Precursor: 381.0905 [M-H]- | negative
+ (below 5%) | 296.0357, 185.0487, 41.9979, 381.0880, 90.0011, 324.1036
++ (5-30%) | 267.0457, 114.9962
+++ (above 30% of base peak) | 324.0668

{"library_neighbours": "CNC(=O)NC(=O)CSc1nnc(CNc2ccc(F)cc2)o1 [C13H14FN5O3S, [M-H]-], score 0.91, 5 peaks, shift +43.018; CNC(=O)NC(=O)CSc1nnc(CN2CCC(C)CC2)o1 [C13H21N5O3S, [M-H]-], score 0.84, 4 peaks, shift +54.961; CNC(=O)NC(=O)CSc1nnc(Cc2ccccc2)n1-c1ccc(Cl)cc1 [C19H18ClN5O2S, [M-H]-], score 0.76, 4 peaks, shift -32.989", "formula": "C15H19ClN6O2S", "smiles": "CCn1c(CNc2cccc(Cl)c2)nnc1SCC(=O)NC(=O)NC", "instrument": "Orbitrap ID-X", "collision_energy": "15% (normalized)"}
